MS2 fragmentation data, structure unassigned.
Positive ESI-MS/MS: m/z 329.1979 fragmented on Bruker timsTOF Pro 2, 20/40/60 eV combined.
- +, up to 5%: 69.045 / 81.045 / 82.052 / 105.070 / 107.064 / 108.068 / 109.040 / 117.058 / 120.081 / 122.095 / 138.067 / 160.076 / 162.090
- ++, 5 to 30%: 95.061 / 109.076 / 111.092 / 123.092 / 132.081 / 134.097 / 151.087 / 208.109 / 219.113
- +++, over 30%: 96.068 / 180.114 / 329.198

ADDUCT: [M+H]+
FORMULA: C18H24N4O2
GROUPS: amide; benzene ring; imidazole
SMILES: Cc1cccc(C)c1NC(=O)CNC(=O)Cn1ccnc1C(C)C
